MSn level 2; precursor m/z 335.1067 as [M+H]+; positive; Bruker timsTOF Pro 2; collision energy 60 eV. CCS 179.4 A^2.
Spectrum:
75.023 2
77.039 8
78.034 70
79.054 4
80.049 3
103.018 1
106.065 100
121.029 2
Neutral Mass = 334.0987
Formula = C16H18N2O4S
Groups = ester; sulfonamide; benzene ring; pyridine
Smiles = CCOC(=O)c1cccc(S(=O)(=O)NC(C)c2ccccn2)c1
